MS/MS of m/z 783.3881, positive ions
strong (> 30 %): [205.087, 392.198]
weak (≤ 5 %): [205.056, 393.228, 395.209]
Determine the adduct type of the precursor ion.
[2M+H]+
Candidate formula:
C23H25N3O3
Which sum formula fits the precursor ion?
C46H51N6O6+
2D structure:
[nH]1c(C2CCCN2C(=O)c2cc(C=CC)c(OC)c(OC)c2)nc2ccccc12
MS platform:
Bruker timsTOF Pro 2
Which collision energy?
20/40/60 eV combined
Collision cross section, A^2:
285.4
